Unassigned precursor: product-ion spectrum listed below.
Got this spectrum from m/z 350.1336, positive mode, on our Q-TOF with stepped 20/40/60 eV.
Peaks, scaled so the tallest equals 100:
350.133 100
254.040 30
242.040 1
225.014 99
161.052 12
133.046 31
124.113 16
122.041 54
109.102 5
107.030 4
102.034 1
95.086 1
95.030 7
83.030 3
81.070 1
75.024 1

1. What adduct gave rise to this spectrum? [M+H]+
2. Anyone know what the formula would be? C17H20FN3O2S
3. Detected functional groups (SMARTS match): sulfonamide, benzene ring, pyrrolidine, pyrazole, aryl fluoride
4. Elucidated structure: O=S(=O)(c1cnn(-c2ccccc2F)c1)N1CCC2(CCCC2)C1
